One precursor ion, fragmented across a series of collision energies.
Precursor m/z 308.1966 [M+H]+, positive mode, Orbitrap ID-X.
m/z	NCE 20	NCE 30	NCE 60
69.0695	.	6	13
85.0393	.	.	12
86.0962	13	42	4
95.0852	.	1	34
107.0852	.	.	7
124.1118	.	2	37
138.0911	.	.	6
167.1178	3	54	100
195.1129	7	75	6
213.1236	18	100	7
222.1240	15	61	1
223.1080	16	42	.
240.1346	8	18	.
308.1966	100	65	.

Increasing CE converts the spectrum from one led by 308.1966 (C16H26N3O3+) to one led by 167.1178 (C9H15N2O+).
Exercise: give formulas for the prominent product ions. 240.1346 C11H18N3O3+; 223.1080 C11H15N2O3+; 222.1240 C11H16N3O2+; 195.1129 C10H15N2O2+; 167.1178 C9H15N2O+; 124.1118 C8H14N+; 95.0852 C7H11+; 86.0962 C5H12N+. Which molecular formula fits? C16H25N3O3. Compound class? Amino acids, peptides, and analogues. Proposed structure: CC1CCCCC12NC(=O)N(CC(=O)NC1CCCC1)C2=O. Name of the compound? N-cyclopentyl-2-(6-methyl-2,4-dioxo-1,3-diazaspiro(4.5)decan-3-yl)acetamide.
